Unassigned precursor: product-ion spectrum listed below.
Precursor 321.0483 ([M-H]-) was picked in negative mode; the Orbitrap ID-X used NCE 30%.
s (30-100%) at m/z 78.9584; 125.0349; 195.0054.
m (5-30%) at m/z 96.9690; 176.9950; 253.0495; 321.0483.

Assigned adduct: [M-H]-. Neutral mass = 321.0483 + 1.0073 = 322.0556 Da.
Accurate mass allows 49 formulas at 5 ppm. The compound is C10H15N2O8P (-3.2 ppm, 5 rings plus double bonds).
My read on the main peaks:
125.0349 C5H5N2O2-, loss of C5H9O6P
96.9690 H2O4P-, loss of C10H12N2O4; dihydrogen phosphate
78.9584 O3P-, loss of C10H14N2O5; metaphosphate
Name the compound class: Pyrimidine nucleotides
In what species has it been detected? Homo sapiens, Escherichia coli
Output: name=5'-Thymidylic acid; formula=C10H15N2O8P; smiles=Cc1cn(C2CC(O)C(COP(=O)(O)O)O2)c(=O)[nH]c1=O
